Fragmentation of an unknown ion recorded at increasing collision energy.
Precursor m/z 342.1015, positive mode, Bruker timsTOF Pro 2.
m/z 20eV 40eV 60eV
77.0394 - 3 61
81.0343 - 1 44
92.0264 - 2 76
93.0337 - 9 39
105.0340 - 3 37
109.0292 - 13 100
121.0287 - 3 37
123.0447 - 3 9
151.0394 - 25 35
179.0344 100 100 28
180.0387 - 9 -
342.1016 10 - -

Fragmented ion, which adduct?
[M+H]+
Product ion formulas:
179.0344 C9H7O4+; 151.0394 C8H7O3+; 121.0287 C7H5O2+; 105.0340 C7H5O+; 93.0337 C6H5O+; 92.0264 C6H4O+; 81.0343 C5H5O+; 77.0394 C6H5+
Molecular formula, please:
C15H19NO6S
Top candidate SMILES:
CC1CN(C(=O)c2cccc(OCC(=O)O)c2)CCS(=O)(=O)C1
